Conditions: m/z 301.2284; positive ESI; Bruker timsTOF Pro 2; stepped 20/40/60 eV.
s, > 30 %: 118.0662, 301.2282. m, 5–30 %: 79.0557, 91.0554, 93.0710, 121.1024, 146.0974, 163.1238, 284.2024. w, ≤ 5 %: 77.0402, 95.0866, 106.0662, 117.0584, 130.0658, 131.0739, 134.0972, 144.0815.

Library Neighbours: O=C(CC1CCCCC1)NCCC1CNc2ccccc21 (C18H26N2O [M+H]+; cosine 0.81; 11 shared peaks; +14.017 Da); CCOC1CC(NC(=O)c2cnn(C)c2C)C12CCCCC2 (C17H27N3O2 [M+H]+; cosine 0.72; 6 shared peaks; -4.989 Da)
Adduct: [M+H]+
Formula: C19H28N2O
Diagnostic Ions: 91.0554 = benzyl/tropylium; 77.0402 = phenyl
Smiles: O=C(CCC1CCCCC1)NCCC1CNc2ccccc21
